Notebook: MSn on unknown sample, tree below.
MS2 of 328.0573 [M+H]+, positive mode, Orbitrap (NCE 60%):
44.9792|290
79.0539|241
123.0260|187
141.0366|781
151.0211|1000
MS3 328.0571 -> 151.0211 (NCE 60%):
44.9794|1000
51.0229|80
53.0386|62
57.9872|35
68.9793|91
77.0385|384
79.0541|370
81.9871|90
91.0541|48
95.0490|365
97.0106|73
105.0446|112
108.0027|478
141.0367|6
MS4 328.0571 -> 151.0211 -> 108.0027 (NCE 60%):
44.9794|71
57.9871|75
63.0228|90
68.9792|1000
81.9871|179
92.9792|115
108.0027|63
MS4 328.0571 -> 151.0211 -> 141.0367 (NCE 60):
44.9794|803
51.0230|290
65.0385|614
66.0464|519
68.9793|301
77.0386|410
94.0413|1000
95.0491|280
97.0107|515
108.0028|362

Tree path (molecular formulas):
C16H14N3OS2+ -(C8H7N3S)-> C8H7OS+ -(C2H3O)-> C6H4S+
- Formula: C16H13N3OS2
- Which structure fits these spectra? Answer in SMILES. CSc1cccc(C(=O)Nc2nc(-c3ccccn3)cs2)c1
